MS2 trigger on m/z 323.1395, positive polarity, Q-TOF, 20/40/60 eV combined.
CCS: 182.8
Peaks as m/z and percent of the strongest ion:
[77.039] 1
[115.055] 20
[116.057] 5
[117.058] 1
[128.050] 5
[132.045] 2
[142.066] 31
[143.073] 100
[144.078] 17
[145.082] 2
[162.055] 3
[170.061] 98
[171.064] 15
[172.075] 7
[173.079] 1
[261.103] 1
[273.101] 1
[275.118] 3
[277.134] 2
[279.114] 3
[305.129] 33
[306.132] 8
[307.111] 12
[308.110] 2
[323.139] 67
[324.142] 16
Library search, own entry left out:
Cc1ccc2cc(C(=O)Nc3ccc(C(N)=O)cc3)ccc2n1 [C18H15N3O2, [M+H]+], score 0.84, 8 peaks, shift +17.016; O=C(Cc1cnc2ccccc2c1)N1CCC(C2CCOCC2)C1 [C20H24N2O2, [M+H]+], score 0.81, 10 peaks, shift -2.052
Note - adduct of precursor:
[M+H]+
Mass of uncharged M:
322.1317
Which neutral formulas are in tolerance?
C19H18N2O3 (+1.5 ppm), C16H19FN2O4 (-2.1 ppm), C9H19ClF4N6 (+8.2 ppm); 48 CHNOPSFCl formulas within 10 ppm
Neutral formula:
C19H18N2O3
Major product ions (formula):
307.111 C18H15N2O3+, 305.129 C19H17N2O2+, 275.118 C18H15N2O+, 172.075 C11H10NO+, 170.061 C11H8NO+, 143.073 C10H9N+, 142.066 C10H8N+, 128.050 C9H6N+
Structure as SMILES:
c1cc2nc(C)ccc2cc1C(=O)Nc1ccc(OC)c(CO)c1
Record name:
N-[3-(hydroxymethyl)-4-methoxyphenyl]-2-methylquinoline-6-carboxamide
